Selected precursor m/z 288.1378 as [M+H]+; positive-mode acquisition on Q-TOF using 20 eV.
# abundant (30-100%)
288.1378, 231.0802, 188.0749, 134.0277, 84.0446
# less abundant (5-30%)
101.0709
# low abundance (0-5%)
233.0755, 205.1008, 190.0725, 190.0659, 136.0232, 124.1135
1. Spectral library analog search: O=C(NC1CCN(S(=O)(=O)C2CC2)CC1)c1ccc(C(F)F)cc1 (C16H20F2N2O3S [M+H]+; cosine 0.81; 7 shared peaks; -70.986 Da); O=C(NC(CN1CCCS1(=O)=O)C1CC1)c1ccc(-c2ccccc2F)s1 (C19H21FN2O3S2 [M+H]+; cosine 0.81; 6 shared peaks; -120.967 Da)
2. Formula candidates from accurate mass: C12H21N3O3S (+0.6 ppm), C10H23F2N3S2 (+1.3 ppm), C17H18FNO2 (-5.7 ppm), C12H21F4NS (-8.9 ppm); 30 CHNOPSFCl formulas within 10 ppm
3. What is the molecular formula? C12H21N3O3S
4. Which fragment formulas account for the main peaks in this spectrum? 231.0802 C9H15N2O3S+, 188.0749 C8H14NO2S+, 134.0277 C4H8NO2S+, 101.0709 C4H9N2O+, 84.0446 C4H6NO+
5. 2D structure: C1CN(S(=O)(=O)C2CC2)CCC1NC(=O)N1CCC1
